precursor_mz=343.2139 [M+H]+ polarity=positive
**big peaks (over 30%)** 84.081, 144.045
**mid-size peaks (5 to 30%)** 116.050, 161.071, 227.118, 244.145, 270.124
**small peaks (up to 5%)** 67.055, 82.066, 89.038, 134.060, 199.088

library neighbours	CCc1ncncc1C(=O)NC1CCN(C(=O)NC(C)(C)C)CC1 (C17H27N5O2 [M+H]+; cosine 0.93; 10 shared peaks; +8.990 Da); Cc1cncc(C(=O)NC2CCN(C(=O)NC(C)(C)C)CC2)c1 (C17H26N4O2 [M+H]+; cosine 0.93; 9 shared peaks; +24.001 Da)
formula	C19H26N4O2
fragments	270.124 C15H16N3O2+, 161.071 C9H9N2O+, 144.045 C9H6NO+, 116.050 C8H6N+, 84.081 C5H10N+
groups	amide, nitrile, urea, benzene ring, piperidine
smiles	CC(C)(C)NC(=O)N1CCC(NC(=O)c2cccc(CC#N)c2)CC1
name	N-tert-butyl-4-[3-(cyanomethyl)benzamido]piperidine-1-carboxamide
instrument	Bruker timsTOF Pro 2
collision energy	40 eV
ccs	186.6
